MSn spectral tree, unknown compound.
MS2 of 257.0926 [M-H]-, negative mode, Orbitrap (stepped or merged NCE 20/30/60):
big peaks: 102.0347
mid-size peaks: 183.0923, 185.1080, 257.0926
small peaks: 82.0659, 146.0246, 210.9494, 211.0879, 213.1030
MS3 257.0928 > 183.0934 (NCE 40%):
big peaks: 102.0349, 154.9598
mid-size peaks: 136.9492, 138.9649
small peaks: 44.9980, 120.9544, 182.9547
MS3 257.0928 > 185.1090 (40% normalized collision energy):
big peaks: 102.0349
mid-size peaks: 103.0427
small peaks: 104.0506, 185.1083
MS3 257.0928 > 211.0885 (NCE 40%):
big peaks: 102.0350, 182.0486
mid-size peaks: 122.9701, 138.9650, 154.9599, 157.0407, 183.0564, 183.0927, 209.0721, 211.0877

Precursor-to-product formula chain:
C14H13N2O3- -(C2H2O3)-> C12H11N2-
C14H13N2O3- -(C2O3)-> C12H13N2-
C14H13N2O3- -(CH2O2)-> C13H11N2O-
{"formula": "C14H14N2O3", "smiles": "N#Cc1ccc(C(=O)N2CCCCC2C(=O)O)cc1"}
